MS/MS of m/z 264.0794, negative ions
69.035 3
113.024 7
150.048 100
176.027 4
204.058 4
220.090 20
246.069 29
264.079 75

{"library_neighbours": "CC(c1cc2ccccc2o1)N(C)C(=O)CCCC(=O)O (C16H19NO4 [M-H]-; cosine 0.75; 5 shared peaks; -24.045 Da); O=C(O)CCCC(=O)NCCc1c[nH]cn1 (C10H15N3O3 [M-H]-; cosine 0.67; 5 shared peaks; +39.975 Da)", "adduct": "[M-H]-", "candidate_formulas": "C12H12FN3O3 (+1.5 ppm), C9H13F2N3O4 (-2.8 ppm), C9H16ClF4NO (+3.9 ppm), C7H12F5N3O2 (+6.4 ppm); 24 CHNOPSFCl formulas within 10 ppm", "formula": "C12H12FN3O3", "neutral_losses": "H2O (water) to 246.069; CO2 (carbon dioxide) to 220.090; C2H4O2 (acetic acid) to 204.058", "groups": "carboxylic acid; amide; benzene ring; pyrazole; aryl fluoride", "smiles": "O=C(O)CCCC(=O)Nc1n[nH]c2cc(F)ccc12", "instrument": "Bruker timsTOF Pro 2", "collision_energy": "20 eV", "ccs": "155.0"}
